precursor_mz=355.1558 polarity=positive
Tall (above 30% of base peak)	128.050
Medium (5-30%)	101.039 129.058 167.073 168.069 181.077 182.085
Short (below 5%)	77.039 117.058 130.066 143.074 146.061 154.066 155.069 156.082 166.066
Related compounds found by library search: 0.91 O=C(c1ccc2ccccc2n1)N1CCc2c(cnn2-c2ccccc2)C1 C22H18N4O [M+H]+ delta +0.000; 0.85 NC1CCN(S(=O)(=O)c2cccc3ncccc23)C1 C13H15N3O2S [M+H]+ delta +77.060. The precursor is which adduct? [M+H]+. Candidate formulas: C22H18N4O (+1.3 ppm), C21H22O5 (+5.1 ppm), C11H23F5N4OS (-7.8 ppm); 68 CHNOPSFCl formulas within 10 ppm. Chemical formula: C22H18N4O. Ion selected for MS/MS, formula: C22H19N4O+. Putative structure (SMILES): O=C(c1nccc2ccccc12)N1CCc2c(cnn2-c2ccccc2)C1. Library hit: 1-{1-phenyl-1H,4H,5H,6H,7H-pyrazolo[4,3-c]pyridine-5-carbonyl}isoquinoline. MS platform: Bruker timsTOF Pro 2. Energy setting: 60 eV. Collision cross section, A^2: 188.4.
